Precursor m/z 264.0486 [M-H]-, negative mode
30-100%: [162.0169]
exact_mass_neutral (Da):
265.0562
Molecular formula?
C10H10F3NO4
Assign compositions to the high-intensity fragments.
162.0169 C6H3F3NO-
Canonical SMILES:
CC(O)(Cn1cc(C(F)(F)F)ccc1=O)C(=O)O
Instrument:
Orbitrap ID-X
Energy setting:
NCE 30
